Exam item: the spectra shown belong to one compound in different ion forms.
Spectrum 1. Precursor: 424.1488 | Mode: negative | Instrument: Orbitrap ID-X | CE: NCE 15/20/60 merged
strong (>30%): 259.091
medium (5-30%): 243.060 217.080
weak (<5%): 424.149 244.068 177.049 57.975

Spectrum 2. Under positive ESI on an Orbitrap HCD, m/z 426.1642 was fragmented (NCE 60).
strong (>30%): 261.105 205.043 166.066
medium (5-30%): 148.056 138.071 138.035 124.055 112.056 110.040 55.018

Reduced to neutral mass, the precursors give 425.1561 from 424.1488 as [M-H]-, 425.1569 from 426.1642 as [M+H]+.
{"formula": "C23H24FN3O2S", "fragments": "from the [M-H]- precursor, 259.091 C14H15N2OS-, 243.060 C13H11N2OS-, 217.080 C12H13N2S-", "smiles": "CCc1c(C#N)c(SCCC(=O)Nc2ccc(F)cc2)nc2c1C(=O)CC(C)(C)C2"}
